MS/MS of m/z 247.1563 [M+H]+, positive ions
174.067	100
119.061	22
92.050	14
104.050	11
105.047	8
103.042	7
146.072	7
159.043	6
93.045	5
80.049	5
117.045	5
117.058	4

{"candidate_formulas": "C10H19FN4O2 (-0.7 ppm), C11H23N2O2P (-2.8 ppm), C13H18N4O (+3.9 ppm), C8H18F4N4 (+9.2 ppm); 8 CHNOPSFCl formulas within 10 ppm", "formula": "C13H18N4O", "rdbe": "7", "smiles": "CCC(C)NC(=O)c1cnn(C)c1-n1cccc1", "instrument": "Bruker timsTOF Pro 2", "collision_energy": "40 eV", "ccs": "155.1"}
